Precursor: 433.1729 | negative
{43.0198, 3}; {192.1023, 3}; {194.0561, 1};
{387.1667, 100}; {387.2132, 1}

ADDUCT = [M+HCOO]-
FORMULA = C19H24N4O5
NEUTRAL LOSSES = CH2O2 (formic acid from the adduct) to 387.1667
SMILES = c1cc(C(=O)OCCCC)ccc1NC(=O)CNC(=O)c1cn(C)nc1OC
INSTRUMENT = Orbitrap ID-X
COLLISION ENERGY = NCE 15
